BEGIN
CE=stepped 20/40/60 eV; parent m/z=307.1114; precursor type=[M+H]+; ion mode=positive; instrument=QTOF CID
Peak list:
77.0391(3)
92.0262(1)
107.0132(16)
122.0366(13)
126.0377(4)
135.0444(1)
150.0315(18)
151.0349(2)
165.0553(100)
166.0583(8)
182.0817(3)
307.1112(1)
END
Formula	C15H18N2O3S
Groups	amide; methoxy; benzene ring; thiazole
Smiles	COc1cccc(OC)c1C(=O)NC(C)c1csc(C)n1
Name	2,6-dimethoxy-N-[1-(2-methyl-1,3-thiazol-4-yl)ethyl]benzamide
